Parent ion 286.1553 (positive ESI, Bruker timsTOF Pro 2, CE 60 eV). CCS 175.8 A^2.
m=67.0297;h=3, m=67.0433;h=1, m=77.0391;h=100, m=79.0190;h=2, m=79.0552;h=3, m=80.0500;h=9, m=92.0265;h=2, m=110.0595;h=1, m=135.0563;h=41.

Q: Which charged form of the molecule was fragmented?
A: [M+H]+
Q: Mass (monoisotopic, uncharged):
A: 285.1477
Q: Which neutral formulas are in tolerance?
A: C16H19N3O2 (+1.0 ppm), C10H25Cl2N5 (-2.4 ppm), C11H25FNO4P (-8.8 ppm), C14H18F3N3 (+9.6 ppm); 22 CHNOPSFCl formulas within 10 ppm
Q: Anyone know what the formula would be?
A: C16H19N3O2
Q: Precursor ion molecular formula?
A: C16H20N3O2+
Q: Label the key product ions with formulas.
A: 135.0563 C7H7N2O+; 80.0500 C5H6N+; 77.0391 C6H5+
Q: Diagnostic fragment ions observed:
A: 77.0391 = phenyl
Q: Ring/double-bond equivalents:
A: 9
Q: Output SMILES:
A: CCCOc1cccc(NC(=O)c2cc(C3CC3)[nH]n2)c1
